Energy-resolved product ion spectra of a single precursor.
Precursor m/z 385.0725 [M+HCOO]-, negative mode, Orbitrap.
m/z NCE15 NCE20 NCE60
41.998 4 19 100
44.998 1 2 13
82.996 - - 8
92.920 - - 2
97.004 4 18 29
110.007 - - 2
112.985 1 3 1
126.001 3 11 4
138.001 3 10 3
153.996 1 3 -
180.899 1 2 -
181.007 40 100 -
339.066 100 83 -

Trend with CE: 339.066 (C15H11N6O2S-) dominant early, 41.998 (CNO-) dominant late.
1. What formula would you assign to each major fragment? 339.066 C15H11N6O2S-, 41.998 CNO-
2. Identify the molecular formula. C15H12N6O2S
3. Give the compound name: N-{[3-(1-methyl-1H-1,2,3-benzotriazol-6-yl)-1,2,4-oxadiazol-5-yl]methyl}thiophene-2-carboxamide
4. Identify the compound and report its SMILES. Cn1nnc2ccc(-c3noc(CNC(=O)c4cccs4)n3)cc21
